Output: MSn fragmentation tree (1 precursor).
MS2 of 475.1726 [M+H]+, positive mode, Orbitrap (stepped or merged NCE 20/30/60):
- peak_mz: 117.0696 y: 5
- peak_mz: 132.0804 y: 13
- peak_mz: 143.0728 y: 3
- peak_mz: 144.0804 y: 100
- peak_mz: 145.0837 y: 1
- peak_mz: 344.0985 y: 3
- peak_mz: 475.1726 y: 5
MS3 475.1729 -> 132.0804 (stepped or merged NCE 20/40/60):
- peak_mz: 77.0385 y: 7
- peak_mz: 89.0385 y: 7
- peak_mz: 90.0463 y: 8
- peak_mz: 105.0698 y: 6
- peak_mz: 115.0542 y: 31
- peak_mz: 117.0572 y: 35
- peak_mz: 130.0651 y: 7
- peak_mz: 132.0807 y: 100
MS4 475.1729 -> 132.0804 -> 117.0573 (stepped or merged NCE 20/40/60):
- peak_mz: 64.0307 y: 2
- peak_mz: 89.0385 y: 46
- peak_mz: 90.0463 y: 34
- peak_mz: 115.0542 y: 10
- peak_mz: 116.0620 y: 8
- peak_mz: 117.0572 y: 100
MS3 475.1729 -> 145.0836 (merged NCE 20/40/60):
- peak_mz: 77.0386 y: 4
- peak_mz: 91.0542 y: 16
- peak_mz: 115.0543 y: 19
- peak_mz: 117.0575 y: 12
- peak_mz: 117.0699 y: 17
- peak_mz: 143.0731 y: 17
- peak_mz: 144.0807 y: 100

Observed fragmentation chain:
C24H31N2O4S2+ -(C15H21NO4S2)-> C9H10N+ -(CH3)-> C8H7N+
formula: C24H30N2O4S2
smiles: CC(C)(C)c1ccc(S(=O)(=O)C2CS(=O)(=O)CC2NCCc2c[nH]c3ccccc23)cc1
